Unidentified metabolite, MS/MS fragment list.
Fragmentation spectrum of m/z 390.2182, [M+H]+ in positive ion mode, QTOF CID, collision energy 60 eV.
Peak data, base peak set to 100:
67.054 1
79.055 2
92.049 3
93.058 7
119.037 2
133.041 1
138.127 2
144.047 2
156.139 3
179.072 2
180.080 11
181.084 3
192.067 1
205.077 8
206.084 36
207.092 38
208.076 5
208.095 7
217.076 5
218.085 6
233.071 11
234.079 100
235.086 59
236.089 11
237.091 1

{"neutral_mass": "389.2103", "fragments": "235.086 C15H11N2O+, 234.079 C15H10N2O+, 233.071 C15H9N2O+, 207.092 C14H11N2+, 206.084 C14H10N2+", "formula": "C24H27N3O2", "smiles": "O=C(c1cc2ccccc2n1Cc1ccncc1)N1CCC2(CCC2)C(CO)C1"}
